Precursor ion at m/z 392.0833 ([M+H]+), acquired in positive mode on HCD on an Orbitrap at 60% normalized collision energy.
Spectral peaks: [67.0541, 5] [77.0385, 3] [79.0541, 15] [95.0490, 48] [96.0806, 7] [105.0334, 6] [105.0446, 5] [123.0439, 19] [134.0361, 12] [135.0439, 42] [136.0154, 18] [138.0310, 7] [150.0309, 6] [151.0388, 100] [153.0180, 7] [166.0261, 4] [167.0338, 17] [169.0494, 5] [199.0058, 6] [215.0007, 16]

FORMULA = C15H21NO7S2
SMILES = COc1ccc(S(=O)(=O)N2CCCC(S(C)(=O)=O)CC2)cc1C(=O)O
